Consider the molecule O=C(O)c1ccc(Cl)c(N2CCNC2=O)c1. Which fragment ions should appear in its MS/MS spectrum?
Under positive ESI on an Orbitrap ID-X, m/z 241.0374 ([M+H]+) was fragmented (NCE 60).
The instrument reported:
# High
117.0573 [C8H7N+] 159.0553 [C9H7N2O+]
# Mid
98.9996 104.0494 [C7H6N+] 118.0651 [C8H8N+] 131.0604 [C8H7N2+] 132.0319 [C7H4N2O+] 132.0444 [C8H6NO+] 139.0058 [C6H4ClN2+] 139.0184 150.0550 [C8H8NO2+] 160.0632 [C9H8N2O+] 177.0661 [C9H9N2O2+] 187.0504 [C10H7N2O2+] 195.0321 [C9H8ClN2O+]
# Low
78.0338
